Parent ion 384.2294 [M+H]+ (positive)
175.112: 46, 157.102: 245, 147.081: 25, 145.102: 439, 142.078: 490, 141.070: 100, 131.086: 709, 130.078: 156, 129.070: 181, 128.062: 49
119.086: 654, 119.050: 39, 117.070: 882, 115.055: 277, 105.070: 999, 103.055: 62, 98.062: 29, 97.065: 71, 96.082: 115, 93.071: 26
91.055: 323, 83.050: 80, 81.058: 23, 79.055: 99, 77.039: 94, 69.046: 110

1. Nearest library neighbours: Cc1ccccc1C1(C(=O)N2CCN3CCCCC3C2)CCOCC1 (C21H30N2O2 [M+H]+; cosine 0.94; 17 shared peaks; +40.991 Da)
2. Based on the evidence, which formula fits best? C22H29N3O3
3. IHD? 10
4. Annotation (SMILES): Cc1ccccc1C1(C(=O)NC2CC(Cn3ccnc3)CC2O)CCOCC1
5. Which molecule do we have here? rac-N-[(1R,2R)-2-hydroxy-4-[(1H-imidazol-1-yl)methyl]cyclopentyl]-4-(2-methylphenyl)oxane-4-carboxamide
6. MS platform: Bruker timsTOF Pro 2
7. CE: 60 eV
8. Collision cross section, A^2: 190.3
